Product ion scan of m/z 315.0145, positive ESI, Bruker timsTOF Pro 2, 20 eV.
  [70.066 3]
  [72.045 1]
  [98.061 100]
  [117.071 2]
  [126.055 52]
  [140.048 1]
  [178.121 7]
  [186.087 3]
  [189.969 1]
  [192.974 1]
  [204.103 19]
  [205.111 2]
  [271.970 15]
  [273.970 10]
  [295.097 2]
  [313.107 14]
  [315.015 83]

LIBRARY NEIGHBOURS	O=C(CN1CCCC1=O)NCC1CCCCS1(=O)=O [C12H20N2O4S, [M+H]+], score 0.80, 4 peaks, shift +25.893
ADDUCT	[M+H]+
FORMULA	C12H12BrFN2O2
FRAGMENTS	271.970 C10H8BrFNO2+; 126.055 C6H8NO2+; 98.061 C5H8NO+
DIAGNOSTIC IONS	70.066 = pyrrolinium (proline/pyrrolidine immonium)
SMILES	CN1CC(C(=O)Nc2ccc(F)c(Br)c2)CC1=O
